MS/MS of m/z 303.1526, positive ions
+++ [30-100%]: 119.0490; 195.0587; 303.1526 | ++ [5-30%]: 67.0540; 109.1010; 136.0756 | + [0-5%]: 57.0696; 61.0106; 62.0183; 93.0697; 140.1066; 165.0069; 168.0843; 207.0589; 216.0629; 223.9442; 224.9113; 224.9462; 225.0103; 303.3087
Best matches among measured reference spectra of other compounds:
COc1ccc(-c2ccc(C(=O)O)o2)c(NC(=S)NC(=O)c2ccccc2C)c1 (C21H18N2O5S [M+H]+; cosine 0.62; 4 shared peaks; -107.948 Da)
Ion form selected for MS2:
[M+H]+
Write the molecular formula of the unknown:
C17H22N2OS
Groups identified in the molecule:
amide; benzene ring
SMILES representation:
Cc1ccccc1C(=O)NC(=S)NCCC1=CCCCC1
Which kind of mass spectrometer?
Orbitrap ID-X
CE:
NCE 20%
